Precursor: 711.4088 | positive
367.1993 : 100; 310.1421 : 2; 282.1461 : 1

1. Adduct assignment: [2M+Na]+
2. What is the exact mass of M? 344.2100
3. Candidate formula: C20H28N2O3
4. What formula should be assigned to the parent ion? C40H56N4NaO6+
5. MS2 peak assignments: 367.1993 C20H28N2NaO3+
6. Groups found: amide, benzene ring
7. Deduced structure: O=C(CCC1CCCCO1)NC(Cc1ccccc1)C(=O)NC1CC1
8. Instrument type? Bruker timsTOF Pro 2
9. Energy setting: 60 eV
10. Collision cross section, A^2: 267.8
